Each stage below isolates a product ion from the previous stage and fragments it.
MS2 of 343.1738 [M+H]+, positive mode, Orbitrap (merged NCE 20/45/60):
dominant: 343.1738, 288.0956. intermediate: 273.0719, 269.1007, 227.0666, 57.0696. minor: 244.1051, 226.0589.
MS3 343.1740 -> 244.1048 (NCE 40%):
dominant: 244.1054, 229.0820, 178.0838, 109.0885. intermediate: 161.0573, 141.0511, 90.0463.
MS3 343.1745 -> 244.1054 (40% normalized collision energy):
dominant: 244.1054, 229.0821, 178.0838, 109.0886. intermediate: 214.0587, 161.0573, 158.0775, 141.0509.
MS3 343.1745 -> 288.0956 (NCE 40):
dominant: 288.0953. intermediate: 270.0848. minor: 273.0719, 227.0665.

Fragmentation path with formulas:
C16H22F3N4O+ -(C5H9NO)-> C11H13F3N3+
C16H22F3N4O+ -(C5H9NO)-> C11H13F3N3+
C16H22F3N4O+ -(CH10FN)-> C15H12F2N3O+
Give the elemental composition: C16H21F3N4O
Suggested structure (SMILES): c1c(C(=O)NCC(C)C)nn2c(C(F)(F)F)cc(C(C)(C)C)nc12
